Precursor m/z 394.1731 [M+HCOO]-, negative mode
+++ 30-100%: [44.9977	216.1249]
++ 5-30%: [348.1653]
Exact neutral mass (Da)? 349.1750
Formula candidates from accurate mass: C16H23N5O4 (-0.3 ppm), C11H26F3N5O2S (-3.0 ppm), C15H27NO8 (+3.5 ppm), C13H24FN5O5 (-3.6 ppm); 18 CHNOPSFCl formulas within 5 ppm
So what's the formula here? C16H23N5O4
What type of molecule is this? Nucleosides, nucleotides, and analogues > Purine nucleosides
Which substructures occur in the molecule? alcohol, imidazole, pyrimidine
Structure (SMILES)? OCC1OC(n2cnc3c(NC4CCCCC4)ncnc32)C(O)C1O
Annotated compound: N6-Cyclohexyladenosine
Instrument: Orbitrap ID-X
Collision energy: 20% (normalized)
